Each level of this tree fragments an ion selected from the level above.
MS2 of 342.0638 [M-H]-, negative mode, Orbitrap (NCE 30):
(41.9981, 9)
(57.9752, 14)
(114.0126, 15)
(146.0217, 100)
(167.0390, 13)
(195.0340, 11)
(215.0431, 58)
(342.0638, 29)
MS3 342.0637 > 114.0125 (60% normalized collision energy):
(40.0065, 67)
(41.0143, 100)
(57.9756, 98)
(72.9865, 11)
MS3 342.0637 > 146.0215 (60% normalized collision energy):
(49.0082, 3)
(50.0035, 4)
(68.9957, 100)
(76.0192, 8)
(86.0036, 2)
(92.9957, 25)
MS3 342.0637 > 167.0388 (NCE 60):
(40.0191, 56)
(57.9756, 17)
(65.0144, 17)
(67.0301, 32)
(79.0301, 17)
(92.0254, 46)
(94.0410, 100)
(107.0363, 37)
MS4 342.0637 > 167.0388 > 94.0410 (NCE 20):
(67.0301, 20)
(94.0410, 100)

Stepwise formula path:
C13H11F3N5OS- -(C10H7F3N2O)-> C3H4N3S-
C13H11F3N5OS- -(C7H8N4OS)-> C6H3F3N-
C13H11F3N5OS- -(C7H4F3NO)-> C6H7N4S-
{"formula": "C13H12F3N5OS", "smiles": "Cc1nnc(N2CC(NC(=O)c3ccc(C(F)(F)F)nc3)C2)s1", "name": "N-[1-(5-Methyl-1,3,4-thiadiazol-2-yl)azetidin-3-yl]-6-(trifluoromethyl)pyridine-3-carboxamide"}
